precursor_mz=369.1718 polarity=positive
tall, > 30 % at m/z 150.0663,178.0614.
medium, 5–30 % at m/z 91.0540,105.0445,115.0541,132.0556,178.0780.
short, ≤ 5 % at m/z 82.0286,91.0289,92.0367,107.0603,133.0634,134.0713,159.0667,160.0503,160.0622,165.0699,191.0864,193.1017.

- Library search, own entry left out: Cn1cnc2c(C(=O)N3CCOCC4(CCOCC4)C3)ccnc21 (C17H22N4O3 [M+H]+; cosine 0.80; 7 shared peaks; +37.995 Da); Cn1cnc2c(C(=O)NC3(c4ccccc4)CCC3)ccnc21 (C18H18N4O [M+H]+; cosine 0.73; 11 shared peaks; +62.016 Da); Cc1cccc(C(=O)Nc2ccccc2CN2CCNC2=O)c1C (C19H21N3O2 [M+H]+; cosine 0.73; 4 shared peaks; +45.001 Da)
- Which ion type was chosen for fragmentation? [M+H]+
- Provide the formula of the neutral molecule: C23H20N4O
- Formula, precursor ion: C23H21N4O+
- Assign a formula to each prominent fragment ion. 178.0780 C14H10+, 159.0667 C8H7N4+, 132.0556 C7H6N3+, 115.0541 C9H7+, 91.0540 C7H7+
- List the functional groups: amide, benzene ring, pyridine, imidazole
- Putative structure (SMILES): Cc1nc2nccc(C(=O)N3CCc4ccccc4C3c3ccccc3)c2[nH]1
- Which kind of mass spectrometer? Orbitrap ID-X
- Which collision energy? 60% (normalized)
